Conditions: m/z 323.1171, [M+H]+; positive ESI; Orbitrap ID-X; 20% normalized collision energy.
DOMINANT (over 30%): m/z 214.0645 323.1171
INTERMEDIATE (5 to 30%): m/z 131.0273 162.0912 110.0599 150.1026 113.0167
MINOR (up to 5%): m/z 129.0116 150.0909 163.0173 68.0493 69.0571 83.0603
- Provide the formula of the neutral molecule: C14H18N4O3S
- Please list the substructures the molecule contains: sulfonamide, pyridine, pyrrolidine, imidazole
- Structural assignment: Cc1ccc(OC2CCN(S(=O)(=O)c3cn(C)cn3)C2)nc1
